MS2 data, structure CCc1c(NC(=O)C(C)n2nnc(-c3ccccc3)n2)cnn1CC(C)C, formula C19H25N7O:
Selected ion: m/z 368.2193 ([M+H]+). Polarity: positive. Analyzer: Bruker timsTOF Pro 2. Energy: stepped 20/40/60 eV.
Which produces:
strong [30-100%]: m/z 340.214
medium [5-30%]: m/z 104.051 [C7H6N+] 138.067 [C6H8N3O+] 194.130 [C10H16N3O+] 284.152
weak [0-5%]: m/z 110.036 [C4H4N3O+] 111.080 124.088 [C6H10N3+] 145.077 147.093 [C9H11N2+] 256.156 312.219 368.221 [C19H26N7O+]
Collision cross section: 196.8
